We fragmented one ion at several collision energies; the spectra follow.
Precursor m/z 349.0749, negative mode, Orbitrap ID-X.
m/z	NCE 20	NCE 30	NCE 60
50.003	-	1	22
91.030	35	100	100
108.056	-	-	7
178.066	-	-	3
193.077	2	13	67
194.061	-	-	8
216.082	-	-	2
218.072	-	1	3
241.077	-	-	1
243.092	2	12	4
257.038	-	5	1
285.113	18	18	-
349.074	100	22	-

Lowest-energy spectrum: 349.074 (C18H13N4O2S-) on top. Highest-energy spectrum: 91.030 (C5H3N2-) on top.
{"adduct": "[M-H]-", "fragments": "91.030 C5H3N2-", "formula": "C18H14N4O2S", "smiles": "N#Cc1ccc(-c2ccc(S(=O)(=O)Nc3cccc(N)n3)cc2)cc1"}
